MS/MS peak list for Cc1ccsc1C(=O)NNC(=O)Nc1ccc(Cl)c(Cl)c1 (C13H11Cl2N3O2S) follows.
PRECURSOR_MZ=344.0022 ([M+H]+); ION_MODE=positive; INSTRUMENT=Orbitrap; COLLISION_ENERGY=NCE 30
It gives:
MID-SIZE PEAKS [5-30%]: m/z 183.0219 157.0426 105.0699 99.0259
BIG PEAKS [30-100%]: m/z 125.0051
